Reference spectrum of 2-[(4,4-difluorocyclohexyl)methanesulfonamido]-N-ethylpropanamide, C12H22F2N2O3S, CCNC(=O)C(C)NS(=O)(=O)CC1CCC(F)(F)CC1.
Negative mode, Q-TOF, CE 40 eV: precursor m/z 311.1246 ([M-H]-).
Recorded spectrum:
63.963, 22 "O2S-" | 79.981, 10 "H2NO2S-" | 105.997, 15 "C2H4NO2S-" | 115.087, 100 "C5H11N2O-" | 143.051, 5
192.049, 5 | 197.045, 23 "C7H11F2O2S-" | 212.056, 18 "C7H12F2NO2S-" | 238.071, 7 | 311.121, 4
